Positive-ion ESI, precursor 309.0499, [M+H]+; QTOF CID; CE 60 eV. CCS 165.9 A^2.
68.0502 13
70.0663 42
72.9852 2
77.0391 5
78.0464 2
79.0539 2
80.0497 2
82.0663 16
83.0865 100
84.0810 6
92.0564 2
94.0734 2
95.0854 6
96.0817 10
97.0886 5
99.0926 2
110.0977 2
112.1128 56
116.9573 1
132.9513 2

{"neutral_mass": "308.0420", "formula": "C11H17ClN2O2S2", "fragments": "112.1128 C7H14N+; 96.0817 C6H10N+; 95.0854 C7H11+; 84.0810 C5H10N+; 83.0865 C6H11+; 82.0663 C5H8N+; 70.0663 C4H8N+; 68.0502 C4H6N+", "rdbe": "4", "name": "3-chloro-N-(3,3-dimethylpiperidin-4-yl)thiophene-2-sulfonamide", "smiles": "CC1(C)CNCCC1NS(=O)(=O)c1sccc1Cl"}
